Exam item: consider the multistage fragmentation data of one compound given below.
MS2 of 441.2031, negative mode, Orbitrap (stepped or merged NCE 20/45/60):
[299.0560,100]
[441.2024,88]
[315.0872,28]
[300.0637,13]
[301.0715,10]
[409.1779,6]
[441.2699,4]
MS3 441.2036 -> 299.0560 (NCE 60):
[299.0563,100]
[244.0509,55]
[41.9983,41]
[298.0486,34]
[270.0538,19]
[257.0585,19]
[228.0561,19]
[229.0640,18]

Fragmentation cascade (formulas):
C25H25N6O2- -(C8H18N2)-> C17H7N4O2-
{"adduct": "[M-H]-", "formula": "C25H26N6O2", "smiles": "n1cnc2cc(OC)c(NC(=O)N3CC4CCN(C)C4C3)cc2c1Nc1cccc(C#C)c1", "name": "Theliatinib"}
